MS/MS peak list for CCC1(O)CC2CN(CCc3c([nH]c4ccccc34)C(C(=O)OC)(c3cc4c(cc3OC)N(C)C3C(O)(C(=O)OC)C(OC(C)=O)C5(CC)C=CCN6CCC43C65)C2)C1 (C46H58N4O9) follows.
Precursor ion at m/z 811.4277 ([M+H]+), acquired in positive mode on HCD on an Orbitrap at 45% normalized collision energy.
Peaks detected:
abundant (>30%) | 225.1384 [C15H17N2+] / 224.1278 [C12H18NO3+] / 144.0803 [C10H10N+] / 124.1115 [C8H14N+] / 122.0960 [C8H12N+] / 110.0959 [C7H12N+]
less abundant (5-30%) | 260.1279 [C15H18NO3+] / 214.1224 [C14H16NO+] / 202.1224 [C13H16NO+] / 200.1065 [C13H14NO+] / 188.1067 [C12H14NO+] / 164.1067 [C10H14NO+] / 154.1221 [C9H16NO+] / 140.1065 / 138.1272 [C9H16N+] / 136.1116 [C9H14N+]
